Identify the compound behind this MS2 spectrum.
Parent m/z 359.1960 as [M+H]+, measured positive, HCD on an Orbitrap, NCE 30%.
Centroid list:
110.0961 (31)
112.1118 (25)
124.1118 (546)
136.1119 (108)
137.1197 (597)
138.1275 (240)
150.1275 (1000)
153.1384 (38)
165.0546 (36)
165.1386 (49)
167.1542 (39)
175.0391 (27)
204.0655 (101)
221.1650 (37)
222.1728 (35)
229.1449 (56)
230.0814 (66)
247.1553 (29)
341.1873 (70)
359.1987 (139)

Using [M+H]+, the arithmetic 359.1960 - 1.0073 gives 358.1887 Da for M.
Got 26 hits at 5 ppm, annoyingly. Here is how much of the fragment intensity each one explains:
C18H28F2N2OS -0.9 ppm, 97%
C15H27ClN6O2 +0.9 ppm, 95%
C20H26N2O4 -1.5 ppm, 100%
C13H26N8O2S -3.4 ppm, 98%
C11H25F3N8S +3.4 ppm, 92%
Candidate C20H26N2O4 preferred (-1.5 ppm, RDBE 9); candidates such as C13H26N8O2S achieve the same coverage only with more heteroatom kinds.
Major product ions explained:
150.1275 C10H16N+, loss of C10H11NO4
138.1275 C9H16N+, loss of C11H11NO4
137.1197 C9H15N+, loss of C11H12NO4
136.1119 C9H14N+, loss of C11H13NO4
124.1118 C8H14N+, loss of C12H13NO4
Explained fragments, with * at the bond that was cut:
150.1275 *CC(C*)N1CC2CCCC2C1
124.1118 *C(*)N1CC2CCCC2C1
The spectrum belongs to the C20H26N2O4 compound c1cc2c(cc1OC(C)C(=O)N1CC(N3CC4CCCC4C3)C1)OCO2.
